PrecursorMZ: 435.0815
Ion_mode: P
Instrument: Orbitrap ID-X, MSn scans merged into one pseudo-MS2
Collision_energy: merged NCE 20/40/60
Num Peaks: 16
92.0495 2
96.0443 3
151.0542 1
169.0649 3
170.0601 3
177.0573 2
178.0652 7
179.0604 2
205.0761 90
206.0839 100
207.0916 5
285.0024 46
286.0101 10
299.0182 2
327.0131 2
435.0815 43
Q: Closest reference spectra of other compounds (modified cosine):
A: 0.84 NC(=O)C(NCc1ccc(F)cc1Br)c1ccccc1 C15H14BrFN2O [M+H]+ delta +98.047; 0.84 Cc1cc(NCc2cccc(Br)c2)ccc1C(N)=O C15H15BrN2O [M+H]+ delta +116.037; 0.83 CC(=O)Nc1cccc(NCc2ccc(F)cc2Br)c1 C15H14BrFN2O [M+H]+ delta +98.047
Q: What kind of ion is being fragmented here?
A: [M+H]+
Q: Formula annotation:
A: C22H19BrN4O
Q: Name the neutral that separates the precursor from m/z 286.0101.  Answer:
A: C8H9N2O
Q: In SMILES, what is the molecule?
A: O=C(CCc1c(-c2ccc(Br)cc2)nc2ccccn12)NCc1cccnc1
Q: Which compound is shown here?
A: 3-[2-(4-BROMOPHENYL)IMIDAZO[1,2-A]PYRIDIN-3-YL]-N-[(PYRIDIN-3-YL)METHYL]PROPANAMIDE
